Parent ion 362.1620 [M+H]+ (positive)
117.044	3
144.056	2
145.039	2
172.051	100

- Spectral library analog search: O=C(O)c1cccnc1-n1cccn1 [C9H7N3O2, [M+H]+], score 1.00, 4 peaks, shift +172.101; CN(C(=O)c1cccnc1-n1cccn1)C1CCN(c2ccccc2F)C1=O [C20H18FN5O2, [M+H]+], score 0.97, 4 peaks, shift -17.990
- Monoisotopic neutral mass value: 361.1539
- So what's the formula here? C20H19N5O2
- What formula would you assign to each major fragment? 172.051 C9H6N3O+; 117.044 C7H5N2+
- Structural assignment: Cc1ccc(N2CCC(NC(=O)c3cccnc3-n3cccn3)C2=O)cc1
- Instrument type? Bruker timsTOF Pro 2
- Energy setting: 40 eV
- Collision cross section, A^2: 184.9
